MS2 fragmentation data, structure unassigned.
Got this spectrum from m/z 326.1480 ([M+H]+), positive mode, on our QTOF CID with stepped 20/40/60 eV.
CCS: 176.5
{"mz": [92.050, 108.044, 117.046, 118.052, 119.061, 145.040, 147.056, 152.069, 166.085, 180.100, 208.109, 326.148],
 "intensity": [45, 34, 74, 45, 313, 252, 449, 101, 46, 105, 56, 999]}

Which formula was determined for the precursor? C16H19F3N3O+. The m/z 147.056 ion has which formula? C8H7N2O+. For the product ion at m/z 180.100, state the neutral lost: C8H6N2O. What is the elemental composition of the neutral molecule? C16H18F3N3O. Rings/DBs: 8. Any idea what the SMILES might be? CC1(C)CN(C(=O)c2c[nH]c3ncccc23)CCC1C(F)(F)F. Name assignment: 3,3-dimethyl-1-{1H-pyrrolo[2,3-b]pyridine-3-carbonyl}-4-(trifluoromethyl)piperidine.
